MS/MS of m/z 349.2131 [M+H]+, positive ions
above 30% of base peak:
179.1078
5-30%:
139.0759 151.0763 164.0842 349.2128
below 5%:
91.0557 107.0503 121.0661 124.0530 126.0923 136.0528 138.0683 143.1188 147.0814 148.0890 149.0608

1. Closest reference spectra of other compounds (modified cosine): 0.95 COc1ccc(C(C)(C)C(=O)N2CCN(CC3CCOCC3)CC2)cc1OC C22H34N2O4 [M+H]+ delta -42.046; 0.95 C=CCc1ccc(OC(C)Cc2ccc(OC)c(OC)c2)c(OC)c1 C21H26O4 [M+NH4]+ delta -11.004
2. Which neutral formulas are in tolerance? C22H27F3 (-1.9 ppm), C19H28N2O4 (+2.6 ppm), C17H33FN2S2 (-3.1 ppm); 31 CHNOPSFCl formulas within 10 ppm
3. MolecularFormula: C19H28N2O4
4. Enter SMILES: C1(C)(C)NC(=O)CCC1NC(=O)C(C)(C)c1ccc(OC)c(OC)c1
5. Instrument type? Bruker timsTOF Pro 2
6. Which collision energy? 20/40/60 eV combined
7. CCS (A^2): 178.3
